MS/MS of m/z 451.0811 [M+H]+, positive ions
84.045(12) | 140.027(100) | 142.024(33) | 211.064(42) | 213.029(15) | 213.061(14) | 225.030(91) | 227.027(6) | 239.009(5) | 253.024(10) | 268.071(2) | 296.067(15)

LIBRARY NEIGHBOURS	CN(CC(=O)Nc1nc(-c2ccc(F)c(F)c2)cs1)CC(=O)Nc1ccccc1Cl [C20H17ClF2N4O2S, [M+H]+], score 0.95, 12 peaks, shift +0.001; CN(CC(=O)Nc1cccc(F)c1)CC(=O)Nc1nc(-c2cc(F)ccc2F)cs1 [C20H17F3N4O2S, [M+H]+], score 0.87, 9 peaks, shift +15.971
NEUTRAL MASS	450.0729
CANDIDATE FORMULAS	C20H17ClF2N4O2S (+2.1 ppm), C17H16Cl2N8O3 (+3.5 ppm), C20H20ClF4O3P (-8.1 ppm); 388 CHNOPSFCl formulas within 10 ppm
FORMULA	C20H17ClF2N4O2S
FRAGMENTS	296.067 C13H12F2N3OS+; 225.030 C10H7F2N2S+; 213.029 C9H7F2N2S+
GROUPS	amide; tertiary amine; benzene ring; thiazole; aryl fluoride; aryl chloride
SMILES	CN(CC(=O)Nc1nc(-c2cc(F)ccc2F)cs1)CC(=O)Nc1ccccc1Cl
NAME	2-({[(2-chlorophenyl)carbamoyl]methyl}(methyl)amino)-N-[4-(2,5-difluorophenyl)-1,3-thiazol-2-yl]acetamide
INSTRUMENT	Bruker timsTOF Pro 2
COLLISION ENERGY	40 eV
CCS	203.8
